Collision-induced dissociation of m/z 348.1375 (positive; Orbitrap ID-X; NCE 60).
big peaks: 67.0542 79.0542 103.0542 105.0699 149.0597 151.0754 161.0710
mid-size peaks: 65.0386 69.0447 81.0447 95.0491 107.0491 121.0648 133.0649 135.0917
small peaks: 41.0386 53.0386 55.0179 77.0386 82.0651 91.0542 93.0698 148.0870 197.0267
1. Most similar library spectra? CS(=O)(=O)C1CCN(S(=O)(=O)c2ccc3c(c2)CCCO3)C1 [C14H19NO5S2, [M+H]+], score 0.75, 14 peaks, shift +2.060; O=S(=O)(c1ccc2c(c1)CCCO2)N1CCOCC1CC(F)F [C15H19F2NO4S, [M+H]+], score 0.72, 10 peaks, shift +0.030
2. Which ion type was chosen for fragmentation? [M+H]+
3. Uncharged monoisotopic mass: 347.1304
4. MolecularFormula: C17H21N3O3S
5. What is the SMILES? CC1Cc2cc(S(=O)(=O)NC3CC(Cn4cccn4)C3)ccc2O1
